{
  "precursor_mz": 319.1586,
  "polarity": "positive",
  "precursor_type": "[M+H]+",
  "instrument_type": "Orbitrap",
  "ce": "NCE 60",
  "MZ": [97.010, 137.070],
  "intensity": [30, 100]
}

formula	C16H22N4OS
precursor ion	C16H23N4OS+
smiles	Cc1nn(C)c(C)c1C(=O)NC1CCN(Cc2ccsc2)C1
name	1,3,5-trimethyl-N-{1-[(thiophen-3-yl)methyl]pyrrolidin-3-yl}-1H-pyrazole-4-carboxamide
